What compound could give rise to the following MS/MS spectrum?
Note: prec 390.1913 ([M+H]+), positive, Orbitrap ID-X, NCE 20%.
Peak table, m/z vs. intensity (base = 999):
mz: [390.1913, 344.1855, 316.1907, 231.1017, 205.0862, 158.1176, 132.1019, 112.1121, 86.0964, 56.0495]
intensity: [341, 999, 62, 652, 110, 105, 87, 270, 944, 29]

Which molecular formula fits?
C21H27NO6
Proposed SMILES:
CCCc1cc(=O)oc2cc(OC(C)C(=O)NC(CC(C)C)C(=O)O)ccc12
